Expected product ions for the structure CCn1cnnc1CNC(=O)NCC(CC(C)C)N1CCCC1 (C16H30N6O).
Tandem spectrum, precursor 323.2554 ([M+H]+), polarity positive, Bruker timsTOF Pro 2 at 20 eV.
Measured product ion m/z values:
#Ion m/z,norm. int.
127.0986,11
153.0772,19
154.1598,8
171.1864,34
197.1649,77
198.1762,2
252.1839,7
323.2558,100
Ion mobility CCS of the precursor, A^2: 175.7
